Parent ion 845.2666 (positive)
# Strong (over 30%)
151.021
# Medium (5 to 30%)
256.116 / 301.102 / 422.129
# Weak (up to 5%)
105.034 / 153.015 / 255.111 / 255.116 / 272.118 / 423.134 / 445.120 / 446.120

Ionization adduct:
[2M+H]+
Formula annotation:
C23H22N2O4S
Key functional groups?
amide; methoxy; benzene ring; thiophene
Which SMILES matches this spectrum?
COc1cc(NC(=O)c2cc3c(s2)CCC3)c(OC)cc1NC(=O)c1ccccc1
Instrument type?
Bruker timsTOF Pro 2
Collision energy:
60 eV
Collision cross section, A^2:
286.6
